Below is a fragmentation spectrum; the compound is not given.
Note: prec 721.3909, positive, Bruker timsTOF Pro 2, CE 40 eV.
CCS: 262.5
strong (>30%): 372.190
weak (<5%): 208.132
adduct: [2M+Na]+
precursor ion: C36H54N6NaO8+
formula: C18H27N3O4
smiles: CCOc1ncccc1NC(=O)N(CC1CCCO1)CC1CCCO1
